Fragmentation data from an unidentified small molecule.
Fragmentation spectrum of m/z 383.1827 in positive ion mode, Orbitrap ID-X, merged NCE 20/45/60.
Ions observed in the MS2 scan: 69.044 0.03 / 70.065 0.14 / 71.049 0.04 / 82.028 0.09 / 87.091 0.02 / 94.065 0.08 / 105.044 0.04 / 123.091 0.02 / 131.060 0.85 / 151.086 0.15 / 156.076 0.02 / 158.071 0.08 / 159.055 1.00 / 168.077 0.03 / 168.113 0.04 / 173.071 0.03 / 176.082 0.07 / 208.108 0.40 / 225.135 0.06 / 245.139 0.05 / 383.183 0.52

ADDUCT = [M+H]+
FORMULA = C19H22N6O3
SMILES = Cn1c(N2CCC(NC(=O)Cc3cn4ccccc4n3)C2)cc(=O)n(C)c1=O
